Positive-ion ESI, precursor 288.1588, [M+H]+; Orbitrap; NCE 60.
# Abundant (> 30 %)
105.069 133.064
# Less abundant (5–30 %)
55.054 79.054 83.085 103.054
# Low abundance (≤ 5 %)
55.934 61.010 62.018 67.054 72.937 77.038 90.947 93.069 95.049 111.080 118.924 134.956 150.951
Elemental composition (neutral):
C17H21NO3
Output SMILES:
O=C(NCc1cccc2c1OCC2)C12CCCC1OCC2
